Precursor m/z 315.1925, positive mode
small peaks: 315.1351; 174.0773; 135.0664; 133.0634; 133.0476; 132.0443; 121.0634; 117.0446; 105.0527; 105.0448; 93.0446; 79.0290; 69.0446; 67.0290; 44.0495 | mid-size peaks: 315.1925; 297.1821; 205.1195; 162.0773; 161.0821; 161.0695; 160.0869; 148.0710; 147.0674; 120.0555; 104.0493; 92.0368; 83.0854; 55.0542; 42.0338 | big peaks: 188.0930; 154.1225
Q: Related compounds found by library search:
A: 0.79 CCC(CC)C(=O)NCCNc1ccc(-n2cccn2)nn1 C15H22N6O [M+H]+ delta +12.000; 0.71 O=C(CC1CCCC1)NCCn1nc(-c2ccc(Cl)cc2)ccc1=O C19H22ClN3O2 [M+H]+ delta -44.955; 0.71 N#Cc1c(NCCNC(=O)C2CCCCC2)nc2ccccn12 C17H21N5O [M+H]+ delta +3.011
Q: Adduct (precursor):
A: [M+H]+
Q: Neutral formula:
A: C16H22N6O
Q: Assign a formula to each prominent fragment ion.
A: 297.1821 C16H21N6+, 188.0930 C9H10N5+, 154.1225 C9H16NO+, 120.0555 C6H6N3+, 55.0542 C4H7+
Q: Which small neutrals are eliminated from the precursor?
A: H2O (water) to 297.1821
Q: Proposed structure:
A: O=C(NCCNc1ccc(-n2cccn2)nn1)C1CCCCC1
Q: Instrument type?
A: Orbitrap ID-X, MSn scans merged into one pseudo-MS2
Q: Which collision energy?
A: merged NCE 20/30/40/45/60
